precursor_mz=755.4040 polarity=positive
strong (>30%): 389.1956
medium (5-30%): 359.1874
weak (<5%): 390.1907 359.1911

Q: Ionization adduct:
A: [2M+Na]+
Q: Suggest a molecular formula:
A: C21H26N4O2
Q: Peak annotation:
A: 389.1956 C21H26N4NaO2+
Q: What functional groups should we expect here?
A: amide; benzene ring; pyrazole
Q: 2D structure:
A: Cc1cc(C(=O)N(C)C2CN(C(=O)CC3CC3Cc3ccccc3)C2)[nH]n1
Q: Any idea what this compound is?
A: rac-N-(1-{2-[(1R,2R)-2-benzylcyclopropyl]acetyl}azetidin-3-yl)-N,3-dimethyl-1H-pyrazole-5-carboxamide
Q: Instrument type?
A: Bruker timsTOF Pro 2
Q: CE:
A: stepped 20/40/60 eV
Q: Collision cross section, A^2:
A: 267.9
